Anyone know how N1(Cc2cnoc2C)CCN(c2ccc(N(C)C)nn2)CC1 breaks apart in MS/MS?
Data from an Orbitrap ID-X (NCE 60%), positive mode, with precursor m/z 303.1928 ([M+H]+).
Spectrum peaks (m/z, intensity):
m/z (Th),I
109.063,100.0
122.071,73.6
165.113,73.2
151.097,67.5
54.034,56.3
163.097,30.9
139.097,26.9
138.090,21.3
96.044,20.0
124.086,19.9
177.113,16.2
44.049,15.9
208.156,15.1
70.065,14.7
43.018,10.5
191.129,9.6
